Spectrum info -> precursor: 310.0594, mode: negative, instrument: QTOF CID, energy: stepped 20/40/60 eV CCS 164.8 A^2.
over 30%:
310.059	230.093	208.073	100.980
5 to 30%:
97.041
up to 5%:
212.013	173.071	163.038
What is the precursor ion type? [M-H]-. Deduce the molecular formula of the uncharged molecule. C13H14ClN3O4. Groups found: amide; furan; pyrazole; aryl chloride. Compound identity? 2-chloro-N-[(3S,4S)-4-[(1-methyl-1H-pyrazol-4-yl)oxy]oxolan-3-yl]furan-3-carboxamide. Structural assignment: Cn1cc(OC2COCC2NC(=O)c2ccoc2Cl)cn1.
